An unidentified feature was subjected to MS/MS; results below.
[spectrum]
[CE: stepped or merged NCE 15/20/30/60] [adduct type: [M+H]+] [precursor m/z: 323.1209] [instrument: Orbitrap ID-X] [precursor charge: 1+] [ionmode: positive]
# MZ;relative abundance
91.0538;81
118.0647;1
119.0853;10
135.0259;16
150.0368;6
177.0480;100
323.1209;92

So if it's [M+H]+, the molecule itself is 323.1209 - 1.0073 = 322.1136 Da.
The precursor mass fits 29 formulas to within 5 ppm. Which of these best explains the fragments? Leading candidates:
C11H14N8O4 -0.6 ppm, 100%
C19H18N2OS -1.1 ppm, 100%
C14H18F4N2S +2.9 ppm, 100%
C12H15FN8S +3.7 ppm, 100%
The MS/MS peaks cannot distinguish C19H18N2OS from C11H14N8O4. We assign C19H18N2OS (-1.1 ppm error, RDBE 12).
MS2 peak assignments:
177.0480 C9H9N2S+, loss of C10H10O
119.0853 C9H11+, loss of C10H8N2OS
91.0538 C7H7+, loss of C12H12N2OS; benzyl/tropylium
Fragment-to-structure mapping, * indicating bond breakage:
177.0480 *Nc1nc(-c2ccccc2)cs1
119.0853 *C(CC)c1ccccc1
91.0538 *C(*)c1ccccc1
Everything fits CCC(C(=O)Nc1nc(-c2ccccc2)cs1)c1ccccc1, a C19H18N2OS molecule.
